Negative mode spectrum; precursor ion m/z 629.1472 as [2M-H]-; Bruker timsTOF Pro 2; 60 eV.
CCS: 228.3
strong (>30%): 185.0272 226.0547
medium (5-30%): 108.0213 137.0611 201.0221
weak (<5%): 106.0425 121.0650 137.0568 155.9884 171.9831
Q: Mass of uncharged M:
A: 315.0777
Q: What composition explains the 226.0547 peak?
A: C10H12NO3S-
Q: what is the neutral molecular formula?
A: C13H17NO6S
Q: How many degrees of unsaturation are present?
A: 6
Q: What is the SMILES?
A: CCOc1ccc(S(=O)(=O)N2CCOCC2C(=O)O)cc1
Q: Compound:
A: 4-(4-ethoxybenzenesulfonyl)morpholine-3-carboxylic acid
